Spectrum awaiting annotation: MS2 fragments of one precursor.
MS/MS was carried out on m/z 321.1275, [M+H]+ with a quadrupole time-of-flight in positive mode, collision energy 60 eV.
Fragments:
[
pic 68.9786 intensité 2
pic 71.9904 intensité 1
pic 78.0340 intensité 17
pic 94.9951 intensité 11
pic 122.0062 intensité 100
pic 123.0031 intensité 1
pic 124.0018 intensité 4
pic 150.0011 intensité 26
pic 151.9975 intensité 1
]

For [M+H]+ the neutral molecule weighs 321.1275 - 1.0073 = 320.1202.
My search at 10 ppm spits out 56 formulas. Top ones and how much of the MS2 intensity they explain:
C16H20N2O3S +2.4 ppm, 99%
C14H17FN6S -5.4 ppm, 97%
C10H21N6O2PS +5.6 ppm, 100%
In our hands C16H20N2O3S and C10H21N6O2PS covered the product ions equally; we went with C16H20N2O3S (+2.4 ppm, RDBE 8).
Consistent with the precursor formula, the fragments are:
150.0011 C7H4NOS+, loss of C9H17NO2
122.0062 C6H4NS+, loss of C10H17NO3
78.0340 C5H4N+, loss of C11H17NO3S
Record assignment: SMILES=Cc1onc(-c2cccs2)c1C(=O)N1CCC(C(C)(C)O)C1; formula=C16H20N2O3S
